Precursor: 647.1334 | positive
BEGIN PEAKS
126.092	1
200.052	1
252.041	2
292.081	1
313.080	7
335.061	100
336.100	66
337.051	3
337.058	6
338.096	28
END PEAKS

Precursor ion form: [2M+Na]+
Q: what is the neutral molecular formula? C12H16N4O2S2
Proposed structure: CCCn1c(O)nnc1SCC(=O)NCc1cccs1
Instrument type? Bruker timsTOF Pro 2
Which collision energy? 20/40/60 eV combined
CCS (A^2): 238.4
